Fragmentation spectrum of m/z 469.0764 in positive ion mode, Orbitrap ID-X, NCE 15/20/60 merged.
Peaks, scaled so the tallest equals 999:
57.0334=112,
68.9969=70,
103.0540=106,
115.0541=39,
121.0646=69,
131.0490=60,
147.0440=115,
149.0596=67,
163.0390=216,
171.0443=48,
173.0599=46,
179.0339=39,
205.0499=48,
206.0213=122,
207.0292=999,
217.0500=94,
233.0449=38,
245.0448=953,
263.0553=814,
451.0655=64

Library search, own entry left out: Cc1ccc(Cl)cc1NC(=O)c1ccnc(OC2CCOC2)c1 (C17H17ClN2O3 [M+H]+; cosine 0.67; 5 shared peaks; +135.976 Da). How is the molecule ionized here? [M+H]+. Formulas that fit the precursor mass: C23H16O11 (-0.3 ppm), C11H14ClF5N8O5 (-1.0 ppm), C20H16F3N2O6P (-1.5 ppm), C33H9FN2O (-1.6 ppm); 229 CHNOPSFCl formulas within 5 ppm. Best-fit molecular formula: C23H16O11. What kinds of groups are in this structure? carboxylic acid; alcohol; benzene ring. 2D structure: c1(=O)cc(C(=O)O)oc2cccc(OCC(O)COc3cccc4oc(C(=O)O)cc(=O)c34)c12. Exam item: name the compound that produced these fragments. cromolyn.
